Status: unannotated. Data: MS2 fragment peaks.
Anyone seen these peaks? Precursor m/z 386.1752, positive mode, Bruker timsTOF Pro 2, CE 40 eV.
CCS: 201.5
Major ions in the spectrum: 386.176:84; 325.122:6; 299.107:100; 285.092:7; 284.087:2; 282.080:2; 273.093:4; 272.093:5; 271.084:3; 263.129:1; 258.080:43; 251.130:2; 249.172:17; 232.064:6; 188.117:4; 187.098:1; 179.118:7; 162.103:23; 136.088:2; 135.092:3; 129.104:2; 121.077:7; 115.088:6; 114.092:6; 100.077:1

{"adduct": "[M+H]+", "formula": "C20H24ClN5O", "smiles": "Cc1cc(N2CCN(CCO)CC2)n2nc(-c3cccc(Cl)c3)c(C)c2n1"}
